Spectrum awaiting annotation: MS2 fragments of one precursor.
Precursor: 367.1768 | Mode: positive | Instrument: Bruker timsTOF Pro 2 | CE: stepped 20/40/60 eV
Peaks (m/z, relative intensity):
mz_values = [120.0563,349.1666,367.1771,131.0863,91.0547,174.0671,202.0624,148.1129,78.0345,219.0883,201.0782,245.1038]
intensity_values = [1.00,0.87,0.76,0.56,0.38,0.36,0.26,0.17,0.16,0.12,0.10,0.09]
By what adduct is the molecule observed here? [M+H]+
Exact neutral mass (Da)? 366.1692
Identify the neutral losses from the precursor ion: H2O (water) to 349.1666
Formula: C20H22N4O3
Calculate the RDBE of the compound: 12
What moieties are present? amide; alcohol; benzene ring; pyridine
In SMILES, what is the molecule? O=C(CCc1nc(-c2ccccn2)no1)NC(C)C(O)Cc1ccccc1
